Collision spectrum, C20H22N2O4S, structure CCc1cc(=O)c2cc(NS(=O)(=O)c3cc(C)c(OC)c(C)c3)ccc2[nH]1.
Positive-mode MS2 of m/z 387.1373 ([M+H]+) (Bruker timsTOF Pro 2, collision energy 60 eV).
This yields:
strong (>30%): 161.084
medium (5-30%): 146.061 [C9H8NO+] 173.072 [C10H9N2O+] 187.087 [C11H11N2O+] 188.095 [C11H12N2O+]
weak (<5%): 118.066 [C8H8N+] 145.077 [C9H9N2+] 172.064
CCS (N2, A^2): 199.6
